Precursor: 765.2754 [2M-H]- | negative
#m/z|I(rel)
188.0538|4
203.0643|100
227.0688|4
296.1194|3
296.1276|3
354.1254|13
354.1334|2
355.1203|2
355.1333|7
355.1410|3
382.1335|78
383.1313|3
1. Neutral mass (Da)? 383.1416
2. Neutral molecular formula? C19H21N5O2S
3. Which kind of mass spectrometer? Bruker timsTOF Pro 2
4. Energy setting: 40 eV
5. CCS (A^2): 271.2
